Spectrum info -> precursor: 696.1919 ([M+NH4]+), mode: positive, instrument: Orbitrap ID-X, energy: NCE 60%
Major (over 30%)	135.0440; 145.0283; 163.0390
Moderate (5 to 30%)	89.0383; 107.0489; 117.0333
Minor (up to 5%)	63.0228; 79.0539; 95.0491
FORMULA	C34H30O15
SMILES	O=C(C=Cc1ccc(O)c(O)c1)OC1CC(O)(C(=O)O)CC(OC(=O)C=Cc2ccc(O)c(O)c2)C1OC(=O)C=Cc1ccc(O)c(O)c1
NAME	3,4,5-tricaffeoylquinic acid
MAIN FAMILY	Asteraceae
